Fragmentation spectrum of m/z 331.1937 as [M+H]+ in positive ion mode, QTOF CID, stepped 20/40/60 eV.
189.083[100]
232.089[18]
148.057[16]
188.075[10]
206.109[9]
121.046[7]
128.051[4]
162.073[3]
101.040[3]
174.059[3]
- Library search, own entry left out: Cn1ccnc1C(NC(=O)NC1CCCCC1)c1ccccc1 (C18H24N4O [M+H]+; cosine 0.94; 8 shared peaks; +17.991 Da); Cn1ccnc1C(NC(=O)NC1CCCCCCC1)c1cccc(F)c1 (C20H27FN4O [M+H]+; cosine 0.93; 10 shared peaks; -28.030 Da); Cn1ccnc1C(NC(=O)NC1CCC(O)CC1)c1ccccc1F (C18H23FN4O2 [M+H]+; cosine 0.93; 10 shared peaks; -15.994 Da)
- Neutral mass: 330.1856
- Formula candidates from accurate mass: C20H27ClN2 (+0.4 ppm), C18H23FN4O (+2.5 ppm), C21H22N4 (+6.0 ppm), C11H28FN4O4P (+9.7 ppm), C17H31ClN2S (-9.8 ppm); 29 CHNOPSFCl formulas within 10 ppm
- Molecular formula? C18H23FN4O
- What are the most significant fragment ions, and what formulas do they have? 232.089 C12H11FN3O+, 206.109 C11H13FN3+, 189.083 C11H10FN2+, 188.075 C11H9FN2+
- What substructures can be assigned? urea, benzene ring, imidazole, aryl fluoride
- Output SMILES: Cn1ccnc1C(NC(=O)NC1CCCCC1)c1cccc(F)c1
- What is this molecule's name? 3-cyclohexyl-1-[(3-fluorophenyl)(1-methyl-1H-imidazol-2-yl)methyl]urea
